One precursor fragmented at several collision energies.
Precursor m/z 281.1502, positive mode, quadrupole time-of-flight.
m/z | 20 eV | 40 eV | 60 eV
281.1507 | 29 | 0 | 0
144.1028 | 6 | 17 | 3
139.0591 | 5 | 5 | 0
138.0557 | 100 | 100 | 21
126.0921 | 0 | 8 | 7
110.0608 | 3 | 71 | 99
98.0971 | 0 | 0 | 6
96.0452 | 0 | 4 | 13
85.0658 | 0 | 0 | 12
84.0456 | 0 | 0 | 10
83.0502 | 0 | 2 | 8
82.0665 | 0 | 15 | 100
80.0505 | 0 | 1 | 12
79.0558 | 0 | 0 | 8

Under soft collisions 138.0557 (C7H8NO2+) leads; under hard collisions 82.0665 (C5H8N+) leads.
Adduct: [M+H]+
Fragments: 144.1028 C7H14NO2+; 138.0557 C7H8NO2+; 110.0608 C6H8NO+; 96.0452 C5H6NO+; 85.0658 C5H9O+; 84.0456 C4H6NO+; 82.0665 C5H8N+; 80.0505 C5H6N+
Formula: C14H20N2O4
Smiles: Cc1cc(CCC(=O)N2CCC(CC(=O)O)CC2)no1
